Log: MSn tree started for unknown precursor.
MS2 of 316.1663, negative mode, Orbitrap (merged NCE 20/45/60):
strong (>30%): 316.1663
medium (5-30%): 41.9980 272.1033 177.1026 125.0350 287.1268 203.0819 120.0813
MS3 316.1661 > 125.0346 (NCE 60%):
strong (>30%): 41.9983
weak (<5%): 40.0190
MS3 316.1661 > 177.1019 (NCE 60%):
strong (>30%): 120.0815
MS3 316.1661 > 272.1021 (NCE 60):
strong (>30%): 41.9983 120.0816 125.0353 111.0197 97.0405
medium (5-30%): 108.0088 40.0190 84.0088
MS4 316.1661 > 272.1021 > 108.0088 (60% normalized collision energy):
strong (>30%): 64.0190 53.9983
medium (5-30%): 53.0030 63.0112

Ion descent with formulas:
C17H22N3O3- -(C3H8)-> C14H14N3O3- -(C9H12N2O)-> C5H2NO2-
Adduct	[M-H]-
Formula	C17H23N3O3
Smiles	CCC1(CC)NC(=O)N(CC(=O)Nc2cc(C)cc(C)c2)C1=O
Name	2-(4,4-diethyl-2,5-dioxoimidazolidin-1-yl)-N-(3,5-dimethylphenyl)acetamide
